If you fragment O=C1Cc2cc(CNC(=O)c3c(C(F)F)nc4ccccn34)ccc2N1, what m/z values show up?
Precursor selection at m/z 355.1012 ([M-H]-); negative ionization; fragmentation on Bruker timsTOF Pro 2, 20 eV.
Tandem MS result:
1) 144.0453 0.34 (C9H6NO-)
2) 147.0370 0.04
3) 167.0427 1.00 (C8H5F2N2-)
4) 187.0511 0.26 (C10H7N2O2-)
5) 355.1017 0.53 (C18H13F2N4O2-)
